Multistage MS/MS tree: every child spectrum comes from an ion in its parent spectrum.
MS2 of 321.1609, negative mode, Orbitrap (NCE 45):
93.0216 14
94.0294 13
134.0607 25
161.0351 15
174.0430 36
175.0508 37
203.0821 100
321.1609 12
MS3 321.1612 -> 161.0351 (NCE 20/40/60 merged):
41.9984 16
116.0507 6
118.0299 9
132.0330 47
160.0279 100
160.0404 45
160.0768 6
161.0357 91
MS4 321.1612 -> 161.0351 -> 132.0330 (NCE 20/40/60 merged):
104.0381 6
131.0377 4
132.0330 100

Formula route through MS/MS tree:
C20H21N2O2- -(C12H16)-> C8H5N2O2- -(CHO)-> C7H4N2O-
Adduct: [M-H]-
Formula: C20H22N2O2
Smiles: Cc1ccccc1C1CC(N(C(=O)c2cncc(O)c2)C2CC2)C1
Name: N-cyclopropyl-5-hydroxy-N-[3-(2-methylphenyl)cyclobutyl]pyridine-3-carboxamide
